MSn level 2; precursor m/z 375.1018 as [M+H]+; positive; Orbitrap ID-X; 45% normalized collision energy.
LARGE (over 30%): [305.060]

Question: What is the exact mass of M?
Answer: 374.0946
Question: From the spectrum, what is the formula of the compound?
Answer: C18H16ClFN4O2
Question: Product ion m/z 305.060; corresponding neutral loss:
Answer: C4H6O
Question: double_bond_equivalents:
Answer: 12
Question: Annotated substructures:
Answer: aniline nitrogen; benzene ring; pyrimidine; aryl fluoride; aryl chloride
Question: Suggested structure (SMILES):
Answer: Nc1cc2c(Nc3ccc(F)c(Cl)c3)ncnc2cc1OC1CCOC1
